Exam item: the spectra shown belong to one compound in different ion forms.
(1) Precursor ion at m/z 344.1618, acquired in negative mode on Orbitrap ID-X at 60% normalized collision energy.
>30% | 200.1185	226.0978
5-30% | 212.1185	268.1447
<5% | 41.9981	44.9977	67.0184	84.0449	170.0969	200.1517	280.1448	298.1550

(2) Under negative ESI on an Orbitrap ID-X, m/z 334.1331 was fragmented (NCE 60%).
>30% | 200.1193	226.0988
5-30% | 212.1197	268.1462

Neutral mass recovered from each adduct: 299.1636 from 344.1618 as [M+HCOO]-, 299.1637 from 334.1331 as [M+Cl]-.
formula: C17H21N3O2
fragments: from the [M+HCOO]- precursor, 268.1447 C16H18N3O-; 226.0978 C13H12N3O-; 212.1185 C13H14N3-; 200.1185 C12H14N3-
smiles: Cc1cc(C)c(-c2cc(NC(=O)C3CCOC3)n[nH]2)cc1C
